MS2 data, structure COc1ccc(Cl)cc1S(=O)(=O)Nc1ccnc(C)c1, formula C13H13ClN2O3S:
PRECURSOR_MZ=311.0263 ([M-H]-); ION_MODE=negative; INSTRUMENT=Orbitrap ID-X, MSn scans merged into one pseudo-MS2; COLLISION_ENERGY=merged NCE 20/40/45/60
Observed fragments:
311.0262(73.2)
232.0405(28.6)
231.0328(100.0)
195.0562(25.9)
167.0614(9.7)
107.0615(46.4)
106.0535(20.8)
65.0144(10.3)
